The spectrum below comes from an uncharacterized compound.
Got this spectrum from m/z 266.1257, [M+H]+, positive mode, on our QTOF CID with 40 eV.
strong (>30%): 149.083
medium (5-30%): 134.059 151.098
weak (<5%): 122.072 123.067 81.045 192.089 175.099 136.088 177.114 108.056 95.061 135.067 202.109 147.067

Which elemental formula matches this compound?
C11H15N5O3
Annotation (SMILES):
CCc1nn(C)c2[nH]nc(NC(=O)C(C)C(=O)O)c12
